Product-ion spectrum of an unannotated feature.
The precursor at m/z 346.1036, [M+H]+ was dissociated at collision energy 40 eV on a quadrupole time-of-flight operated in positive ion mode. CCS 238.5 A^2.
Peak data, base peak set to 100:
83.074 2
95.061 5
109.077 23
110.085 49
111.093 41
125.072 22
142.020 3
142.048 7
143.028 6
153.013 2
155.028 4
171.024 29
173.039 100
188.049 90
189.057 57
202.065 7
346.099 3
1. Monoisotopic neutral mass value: 345.0959
2. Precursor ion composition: C14H18F2N3O3S+
3. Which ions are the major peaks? 202.065 C7H12N3O2S+; 155.028 C6H7N2OS+; 142.048 C7H6F2N+; 111.093 C6H11N2+; 110.085 C6H10N2+
4. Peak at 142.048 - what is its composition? C7H6F2N+
5. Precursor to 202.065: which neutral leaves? C7H6F2O
6. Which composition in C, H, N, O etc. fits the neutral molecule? C14H17F2N3O3S
7. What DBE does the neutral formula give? 7
8. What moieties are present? sulfonamide; benzene ring; pyrazole; aryl fluoride
9. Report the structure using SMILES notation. Cc1nn(C)c(C)c1S(=O)(=O)NCCOc1ccc(F)c(F)c1
10. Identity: N-[2-(3,4-difluorophenoxy)ethyl]-1,3,5-trimethyl-1H-pyrazole-4-sulfonamide
